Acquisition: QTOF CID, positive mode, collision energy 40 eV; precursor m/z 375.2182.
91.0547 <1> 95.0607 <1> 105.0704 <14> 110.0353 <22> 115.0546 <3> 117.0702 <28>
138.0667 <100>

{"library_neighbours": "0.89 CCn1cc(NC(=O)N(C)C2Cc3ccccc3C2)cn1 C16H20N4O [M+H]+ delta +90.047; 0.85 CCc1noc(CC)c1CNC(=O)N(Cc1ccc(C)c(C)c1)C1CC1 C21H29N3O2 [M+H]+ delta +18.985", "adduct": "[M+H]+", "neutral_mass": "374.2107", "candidate_formulas": "C23H26N4O (+0.7 ppm), C20H35FOS2 (-1.1 ppm), C10H25F3N10O2 (-1.3 ppm), C22H31ClN2O (-4.2 ppm), C16H31N4O4P (+7.0 ppm); 52 CHNOPSFCl formulas within 10 ppm", "formula": "C23H26N4O", "fragments": "138.0667 C6H8N3O+, 117.0702 C9H9+, 115.0546 C9H7+, 110.0353 C4H4N3O+, 105.0704 C8H9+", "smiles": "CCn1cc(NC(=O)N(Cc2ccc(C)cc2)C2CCc3ccccc32)cn1"}
